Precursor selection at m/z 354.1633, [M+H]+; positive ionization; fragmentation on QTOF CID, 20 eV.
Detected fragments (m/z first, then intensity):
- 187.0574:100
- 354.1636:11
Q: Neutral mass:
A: 353.1551
Q: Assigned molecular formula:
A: C17H21F2N3O3
Q: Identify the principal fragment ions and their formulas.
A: 187.0574 C9H9F2O2+
Q: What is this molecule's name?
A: 5-(cyclopentylmethyl)-N-{[3-(difluoromethoxy)-4-methoxyphenyl]methyl}-1,3,4-oxadiazol-2-amine
Q: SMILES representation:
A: COc1ccc(CNc2nnc(CC3CCCC3)o2)cc1OC(F)F
